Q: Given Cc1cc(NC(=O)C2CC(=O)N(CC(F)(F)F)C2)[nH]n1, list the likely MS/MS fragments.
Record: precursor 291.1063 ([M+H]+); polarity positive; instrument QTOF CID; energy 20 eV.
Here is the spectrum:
mz                       RelativeIntensity [%]    Ion
98.0718                  20                       C4H8N3+
112.0376                 4                        C3H5F3N+
134.0720                 4
152.0825                 13
180.0775                 100                      C8H10N3O2+
192.0776                 5                        C9H10N3O2+
273.0966                 16                       C11H12F3N4O+
291.1071                 60                       C11H14F3N4O2+
Collision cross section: 161.3
